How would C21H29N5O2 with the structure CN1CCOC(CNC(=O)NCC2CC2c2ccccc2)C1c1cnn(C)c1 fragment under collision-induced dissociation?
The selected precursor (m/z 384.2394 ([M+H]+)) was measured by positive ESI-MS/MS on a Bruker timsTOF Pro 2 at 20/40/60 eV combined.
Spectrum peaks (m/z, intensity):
95.0605   55%, 109.0763   49%, 112.0760   60%, 123.0917   12%, 125.0713   33%, 131.0855   7%, 135.0922   8%, 137.0711   14%, 148.0873   8%, 154.0978   11%, 180.1134   7%, 182.1292   87%, 194.1294   85%, 211.1555   9%, 237.1354   74%, 384.2400   100%
Collision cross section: 188.4
